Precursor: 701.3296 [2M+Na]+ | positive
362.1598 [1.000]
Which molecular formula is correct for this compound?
C18H21N5O2
State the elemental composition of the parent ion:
C36H42N10NaO4+
Peak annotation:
362.1598 C18H21N5NaO2+
Which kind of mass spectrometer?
Bruker timsTOF Pro 2
Which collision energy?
40 eV
CCS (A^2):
249.1
